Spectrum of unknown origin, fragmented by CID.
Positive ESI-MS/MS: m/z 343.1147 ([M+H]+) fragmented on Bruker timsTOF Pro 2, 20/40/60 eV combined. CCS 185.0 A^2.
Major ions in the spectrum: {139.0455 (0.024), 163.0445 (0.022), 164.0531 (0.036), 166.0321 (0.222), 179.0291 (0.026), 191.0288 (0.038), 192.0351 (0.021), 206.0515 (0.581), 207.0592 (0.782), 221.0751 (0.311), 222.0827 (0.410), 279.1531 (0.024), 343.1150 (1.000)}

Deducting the [M+H]+ adduct from the precursor gives 343.1147 - 1.0073 = 342.1074 Da.
Exam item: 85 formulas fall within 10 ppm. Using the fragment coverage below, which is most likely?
C13H16F2N6OS 0.0 ppm, 98%
C15H22N2O3S2 +0.7 ppm, 100%
C11H18F3N4O3P +1.6 ppm, 99%
C16H15FN6S +3.3 ppm, 99%
C12H15FN6O5 -4.0 ppm, 99%
The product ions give C15H22N2O3S2 and C16H15FN6S the same support; formula: C15H22N2O3S2 (+0.7 ppm, RDBE 6).
Here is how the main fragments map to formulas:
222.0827 C11H14N2OS+, loss of C4H9O2S
221.0751 C11H13N2OS+, loss of C4H10O2S
207.0592 C10H11N2OS+, loss of C5H12O2S
206.0515 C10H10N2OS+, loss of C5H13O2S
191.0288 C9H7N2OS+, loss of C6H16O2S
Pieces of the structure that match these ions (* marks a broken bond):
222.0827 *Cc1nc2sc(C(C)(C)C)cc2c(=O)[nH]1
221.0751 *Cc1nc2sc(C(C)(C)C)cc2c(=O)[nH]1
207.0592 *c1nc2sc(C(C)(C)C)cc2c(=O)[nH]1
206.0515 *c1nc2sc(C(C)(C)C)cc2c(=O)[nH]1
Answer: 2-[(butane-1-sulfonyl)methyl]-6-tert-butyl-3H,4H-thieno[2,3-d]pyrimidin-4-one; C15H22N2O3S2; CCCCS(=O)(=O)Cc1nc2sc(C(C)(C)C)cc2c(=O)[nH]1
